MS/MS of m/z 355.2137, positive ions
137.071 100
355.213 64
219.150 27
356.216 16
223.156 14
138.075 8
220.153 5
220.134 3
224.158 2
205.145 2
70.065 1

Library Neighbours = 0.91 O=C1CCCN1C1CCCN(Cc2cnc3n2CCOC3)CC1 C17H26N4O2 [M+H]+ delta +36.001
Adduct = [M+H]+
Candidate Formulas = C13H26N10S (+0.5 ppm), C20H26N4O2 (+2.4 ppm), C20H34OS2 (+3.7 ppm), C13H23FN10O (+6.7 ppm); 38 CHNOPSFCl formulas within 10 ppm
Formula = C20H26N4O2
Smiles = N(C(=O)c1cn[nH]c1C(C)C)C1CCN(C(=O)CCc2ccccc2)C1
Instrument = Bruker timsTOF Pro 2
Collision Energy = 20 eV
Ccs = 187.9
